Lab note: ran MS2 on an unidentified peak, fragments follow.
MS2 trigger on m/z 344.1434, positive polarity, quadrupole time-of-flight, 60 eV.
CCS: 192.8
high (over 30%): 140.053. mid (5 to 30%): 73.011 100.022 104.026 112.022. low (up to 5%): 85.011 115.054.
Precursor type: [M+H]+. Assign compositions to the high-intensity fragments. 140.053 C7H10NS+, 100.022 C4H6NS+. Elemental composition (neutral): C18H21N3O2S. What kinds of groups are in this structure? amide; benzene ring; thiazole. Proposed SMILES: Cc1cnc(C(C)(C)NC(=O)c2ccc(C(=O)NC3CC3)cc2)s1.
